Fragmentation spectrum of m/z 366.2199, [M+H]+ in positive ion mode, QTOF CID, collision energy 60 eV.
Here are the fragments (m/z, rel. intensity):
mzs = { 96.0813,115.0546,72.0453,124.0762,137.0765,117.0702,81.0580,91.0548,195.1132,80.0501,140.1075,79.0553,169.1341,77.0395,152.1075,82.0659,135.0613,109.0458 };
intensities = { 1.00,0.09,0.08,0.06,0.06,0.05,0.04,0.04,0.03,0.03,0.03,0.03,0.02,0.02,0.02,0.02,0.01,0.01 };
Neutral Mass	365.2115
Precursor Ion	C19H29FN3O3+
Formula	C19H28FN3O3
Rdbe	7
Smiles	Cc1ccc(C(C)NC(=O)N2CCCC(O)(CC(=O)N(C)C)C2)cc1F
